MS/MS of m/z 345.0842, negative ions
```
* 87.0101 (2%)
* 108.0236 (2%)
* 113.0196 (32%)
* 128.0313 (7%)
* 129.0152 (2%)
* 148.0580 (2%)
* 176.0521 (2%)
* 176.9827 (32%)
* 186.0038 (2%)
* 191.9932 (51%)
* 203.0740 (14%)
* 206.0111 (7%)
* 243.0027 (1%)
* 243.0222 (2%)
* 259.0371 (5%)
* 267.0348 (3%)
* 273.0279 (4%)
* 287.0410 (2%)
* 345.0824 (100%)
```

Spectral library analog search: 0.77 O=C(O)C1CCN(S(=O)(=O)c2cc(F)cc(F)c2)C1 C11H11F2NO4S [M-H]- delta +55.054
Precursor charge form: [M-H]-
Possible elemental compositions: C13H16F2N4O3S (+1.0 ppm), C12H21ClF2N2O3S (-4.3 ppm), C11H24ClN2O4PS (+9.2 ppm), C8H14F4N8OS (-9.4 ppm); 101 CHNOPSFCl formulas within 10 ppm
Identify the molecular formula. C13H16F2N4O3S
Which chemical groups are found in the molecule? alcohol, sulfonamide, benzene ring, aryl fluoride
In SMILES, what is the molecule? CCC(O)Cn1cc(CNS(=O)(=O)c2ccc(F)c(F)c2)nn1
Instrument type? Bruker timsTOF Pro 2
Collision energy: stepped 20/40/60 eV
CCS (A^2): 184.7
